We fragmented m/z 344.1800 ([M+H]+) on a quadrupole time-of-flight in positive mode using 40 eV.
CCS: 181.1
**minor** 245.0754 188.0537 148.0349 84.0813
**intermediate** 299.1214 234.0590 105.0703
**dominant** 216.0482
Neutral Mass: 343.1718
Precursor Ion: C19H26N3OS+
Fragments: 299.1214 C17H19N2OS+, 216.0482 C12H10NOS+, 105.0703 C8H9+
Neutral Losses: C2H7N (dimethylamine or ethylamine) to 299.1214
Formula: C19H25N3OS
Rdbe: 9
Groups: amide, tertiary amine, benzene ring, piperidine, thiazole
Smiles: Cc1ccc(Cc2nc(C(=O)N3CCCC(N(C)C)C3)cs2)cc1
Name: N,N-dimethyl-1-{2-[(4-methylphenyl)methyl]-1,3-thiazole-4-carbonyl}piperidin-3-amine
